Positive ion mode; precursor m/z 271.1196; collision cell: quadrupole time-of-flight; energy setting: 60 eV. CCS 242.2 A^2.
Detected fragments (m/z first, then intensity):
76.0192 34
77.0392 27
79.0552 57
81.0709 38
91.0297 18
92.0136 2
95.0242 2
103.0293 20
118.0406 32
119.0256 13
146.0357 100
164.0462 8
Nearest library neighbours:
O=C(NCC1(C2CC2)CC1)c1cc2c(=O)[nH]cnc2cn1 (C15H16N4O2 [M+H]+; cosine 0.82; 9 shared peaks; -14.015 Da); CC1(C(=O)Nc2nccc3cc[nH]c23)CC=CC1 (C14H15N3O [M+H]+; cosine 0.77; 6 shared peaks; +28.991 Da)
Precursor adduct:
[M+H]+
Possible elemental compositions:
C11H23FO2S2 (-0.1 ppm), C14H14N4O2 (+2.4 ppm), C6H19ClN8S (-6.9 ppm); 21 CHNOPSFCl formulas within 10 ppm
Identify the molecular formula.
C14H14N4O2
Give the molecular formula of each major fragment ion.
146.0357 C7H4N3O+, 81.0709 C6H9+, 79.0552 C6H7+
Any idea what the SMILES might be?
O=C(NC1CC2CC2C1)c1cc2c(=O)[nH]cnc2cn1
